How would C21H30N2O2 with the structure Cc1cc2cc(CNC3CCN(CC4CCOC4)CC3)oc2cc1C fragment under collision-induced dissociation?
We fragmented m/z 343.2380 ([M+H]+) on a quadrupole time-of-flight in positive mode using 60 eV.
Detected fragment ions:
159.081 100
91.054 20
116.062 17
144.058 14
115.055 11
129.071 5
131.086 5
158.073 3
128.062 2
Ion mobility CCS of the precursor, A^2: 182.7
